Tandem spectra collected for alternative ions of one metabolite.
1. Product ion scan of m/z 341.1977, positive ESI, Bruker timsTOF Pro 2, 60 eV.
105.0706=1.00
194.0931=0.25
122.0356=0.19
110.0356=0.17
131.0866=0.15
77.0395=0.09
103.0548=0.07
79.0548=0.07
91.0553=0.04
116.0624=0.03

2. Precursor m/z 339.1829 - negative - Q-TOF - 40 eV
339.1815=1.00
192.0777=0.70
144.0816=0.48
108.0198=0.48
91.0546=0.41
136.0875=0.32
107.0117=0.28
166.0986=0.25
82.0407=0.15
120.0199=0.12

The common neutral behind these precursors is 340.1904 from 341.1977 as [M+H]+; 340.1902 from 339.1829 as [M-H]-.
Question: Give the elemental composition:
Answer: C19H24N4O2
Question: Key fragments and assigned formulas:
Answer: from the [M+H]+ precursor, 194.0931 C9H12N3O2+; 131.0866 C10H11+; 122.0356 C5H4N3O+; 110.0356 C4H4N3O+; 105.0706 C8H9+
Question: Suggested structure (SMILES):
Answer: O=C(Nc1ccnn1CC1CCOC1)N1CCCc2ccccc2C1
